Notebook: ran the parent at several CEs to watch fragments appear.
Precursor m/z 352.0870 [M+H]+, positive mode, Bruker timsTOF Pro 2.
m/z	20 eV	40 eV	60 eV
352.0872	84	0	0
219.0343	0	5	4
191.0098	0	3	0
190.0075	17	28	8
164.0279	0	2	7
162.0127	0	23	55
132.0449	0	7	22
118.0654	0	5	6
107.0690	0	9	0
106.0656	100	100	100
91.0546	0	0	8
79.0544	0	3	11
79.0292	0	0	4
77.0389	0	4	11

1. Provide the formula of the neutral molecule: C17H13N5O2S
2. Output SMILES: O=C(c1cnc(-c2ncccn2)s1)N1CC(=O)Nc2ccccc2C1
